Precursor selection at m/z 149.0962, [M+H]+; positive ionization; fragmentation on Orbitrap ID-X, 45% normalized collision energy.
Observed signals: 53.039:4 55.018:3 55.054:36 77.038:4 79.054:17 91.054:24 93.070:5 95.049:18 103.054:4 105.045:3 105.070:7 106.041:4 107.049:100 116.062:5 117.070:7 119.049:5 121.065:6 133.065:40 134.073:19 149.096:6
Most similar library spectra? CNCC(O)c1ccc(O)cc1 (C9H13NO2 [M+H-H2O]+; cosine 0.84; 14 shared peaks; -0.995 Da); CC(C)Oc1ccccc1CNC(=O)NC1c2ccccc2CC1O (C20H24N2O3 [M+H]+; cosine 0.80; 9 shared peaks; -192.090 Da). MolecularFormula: C10H12O. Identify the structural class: Hydrocarbon derivatives > Tropones. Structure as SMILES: CC(C)c1cccc(=O)cc1. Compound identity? Nezukone. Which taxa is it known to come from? Etlingera elatior, Alpinia zerumbet.
